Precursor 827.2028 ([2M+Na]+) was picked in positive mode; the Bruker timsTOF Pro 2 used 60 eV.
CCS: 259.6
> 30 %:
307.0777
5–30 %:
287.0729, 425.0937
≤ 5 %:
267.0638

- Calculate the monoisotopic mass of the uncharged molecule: 402.1052
- Molecular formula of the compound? C18H13F3N6O2
- Functional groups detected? amide, nitrile, pyridine, pyrrolidine, trifluoromethyl
- Structure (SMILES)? N#Cc1ccc(C(=O)N2CCC(c3nc(-c4ccccn4)no3)(C(F)(F)F)C2)[nH]1
